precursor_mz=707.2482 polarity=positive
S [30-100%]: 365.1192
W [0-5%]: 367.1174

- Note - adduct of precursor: [2M+Na]+
- Neutral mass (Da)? 342.1292
- Identify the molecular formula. C18H16F2N4O
- Which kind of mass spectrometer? Bruker timsTOF Pro 2
- Collision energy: 20 eV
- Collision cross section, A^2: 266.5
